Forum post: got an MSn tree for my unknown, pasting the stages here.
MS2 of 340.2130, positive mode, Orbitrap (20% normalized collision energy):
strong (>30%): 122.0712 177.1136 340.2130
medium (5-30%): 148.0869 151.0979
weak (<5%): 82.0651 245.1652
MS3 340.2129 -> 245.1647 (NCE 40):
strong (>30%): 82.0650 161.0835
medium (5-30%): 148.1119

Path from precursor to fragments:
C19H26N5O+ -(C4H5N3)-> C15H21N2O+
How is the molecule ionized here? [M+H]+
Chemical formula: C19H25N5O
Propose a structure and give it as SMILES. Cc1cc(C)c(NC(=O)CN2CCN(c3cccnn3)CC2)c(C)c1
